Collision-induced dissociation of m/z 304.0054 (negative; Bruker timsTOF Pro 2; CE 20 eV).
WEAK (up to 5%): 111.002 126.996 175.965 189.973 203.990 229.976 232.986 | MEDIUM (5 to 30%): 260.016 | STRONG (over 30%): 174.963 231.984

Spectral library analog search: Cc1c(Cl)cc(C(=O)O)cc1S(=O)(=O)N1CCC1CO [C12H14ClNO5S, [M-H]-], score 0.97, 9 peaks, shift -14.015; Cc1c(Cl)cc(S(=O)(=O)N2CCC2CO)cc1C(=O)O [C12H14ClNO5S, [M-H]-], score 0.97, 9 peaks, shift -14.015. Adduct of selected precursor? [M-H]-. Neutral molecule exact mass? 305.0125. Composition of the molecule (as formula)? C11H12ClNO5S. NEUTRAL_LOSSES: CO2 (carbon dioxide) to 260.016. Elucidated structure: C1CN(S(=O)(=O)c2ccc(C(=O)O)c(Cl)c2)C1CO.
